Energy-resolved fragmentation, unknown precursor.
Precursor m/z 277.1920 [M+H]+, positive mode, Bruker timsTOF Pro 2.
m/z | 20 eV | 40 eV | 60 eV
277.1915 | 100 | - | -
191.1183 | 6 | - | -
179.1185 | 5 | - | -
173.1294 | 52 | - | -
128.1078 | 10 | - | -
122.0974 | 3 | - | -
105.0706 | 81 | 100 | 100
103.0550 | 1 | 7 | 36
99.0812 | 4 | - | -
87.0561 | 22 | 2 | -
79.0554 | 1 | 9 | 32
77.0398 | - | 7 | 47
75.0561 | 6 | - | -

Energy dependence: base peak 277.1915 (C16H25N2O2+) at low CE -> 105.0706 (C8H9+) at high CE.
{"fragments": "173.1294 C8H17N2O2+, 128.1078 C7H14NO+, 105.0706 C8H9+, 103.0550 C8H7+, 79.0554 C6H7+, 77.0398 C6H5+", "formula": "C16H24N2O2", "smiles": "CC(NC(=O)CNC(C)C1CCOC1)c1ccccc1"}
